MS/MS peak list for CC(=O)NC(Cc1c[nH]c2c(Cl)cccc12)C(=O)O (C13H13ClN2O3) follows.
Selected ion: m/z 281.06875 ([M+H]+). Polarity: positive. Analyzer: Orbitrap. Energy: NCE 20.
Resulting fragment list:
m/z Relative
164.02617 13
180.02132 5
193.05266 82
218.03668 3
221.04774 11
222.03172 100
235.06339 88
239.05815 33
263.05777 5
281.06879 2
